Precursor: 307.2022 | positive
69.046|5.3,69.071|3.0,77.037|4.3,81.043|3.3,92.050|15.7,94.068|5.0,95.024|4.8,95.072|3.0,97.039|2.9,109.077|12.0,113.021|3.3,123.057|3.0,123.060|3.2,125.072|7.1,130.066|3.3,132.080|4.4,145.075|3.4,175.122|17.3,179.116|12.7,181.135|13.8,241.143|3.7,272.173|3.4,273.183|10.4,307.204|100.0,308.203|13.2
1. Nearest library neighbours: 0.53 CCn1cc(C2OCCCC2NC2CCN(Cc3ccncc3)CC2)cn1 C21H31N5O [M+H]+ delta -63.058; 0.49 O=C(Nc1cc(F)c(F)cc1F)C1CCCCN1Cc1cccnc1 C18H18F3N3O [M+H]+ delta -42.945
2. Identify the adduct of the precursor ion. [M+H]+
3. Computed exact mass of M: 306.1943
4. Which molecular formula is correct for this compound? C17H26N2O3
5. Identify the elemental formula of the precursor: C17H27N2O3+
6. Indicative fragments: 77.037 = phenyl
7. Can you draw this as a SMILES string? O=C(COc1ccc(CNC(C)C)cc1OC)N1CCCC1
8. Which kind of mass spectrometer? Bruker timsTOF Pro 2
9. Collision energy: 20/40/60 eV combined
10. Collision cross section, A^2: 140.5
